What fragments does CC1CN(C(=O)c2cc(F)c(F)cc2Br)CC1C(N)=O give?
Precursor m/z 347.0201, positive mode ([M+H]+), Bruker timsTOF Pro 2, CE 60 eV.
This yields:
218.9311:100[C9H2BrNO+] 190.9307:84[C6H2BrF2+] 112.0122:38[C6H2F2+] 130.0233:4 220.9224:4 220.9344:4
CCS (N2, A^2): 161.9
